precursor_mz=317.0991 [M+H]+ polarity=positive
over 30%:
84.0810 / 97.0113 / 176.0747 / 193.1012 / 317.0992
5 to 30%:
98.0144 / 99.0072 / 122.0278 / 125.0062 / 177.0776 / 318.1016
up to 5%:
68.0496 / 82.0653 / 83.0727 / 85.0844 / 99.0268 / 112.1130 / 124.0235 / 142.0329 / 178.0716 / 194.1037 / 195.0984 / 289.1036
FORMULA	C13H20N2O3S2
DIAGNOSTIC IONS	84.0810 = tetrahydropyridinium (piperidine type)
SMILES	CCS(=O)(=O)N1CCC(NC(=O)Cc2cccs2)CC1
INSTRUMENT	Bruker timsTOF Pro 2
COLLISION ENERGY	stepped 20/40/60 eV
CCS	167.3
